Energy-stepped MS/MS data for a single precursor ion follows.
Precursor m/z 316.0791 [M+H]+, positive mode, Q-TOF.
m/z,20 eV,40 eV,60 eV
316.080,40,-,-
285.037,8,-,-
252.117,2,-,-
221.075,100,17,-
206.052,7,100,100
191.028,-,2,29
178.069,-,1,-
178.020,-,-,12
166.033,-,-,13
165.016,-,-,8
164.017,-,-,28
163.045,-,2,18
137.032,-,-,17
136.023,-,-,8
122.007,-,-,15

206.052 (C10H10N2OS+) becomes the base peak at high energy, while 221.075 (C11H13N2OS+) holds that role at low energy.
Q: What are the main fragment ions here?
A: 221.075 C11H13N2OS+, 206.052 C10H10N2OS+, 191.028 C9H7N2OS+
Q: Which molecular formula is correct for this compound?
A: C12H17N3O3S2
Q: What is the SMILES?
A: CNS(=O)(=O)Cc1nc2sc(C(C)(C)C)cc2c(=O)[nH]1
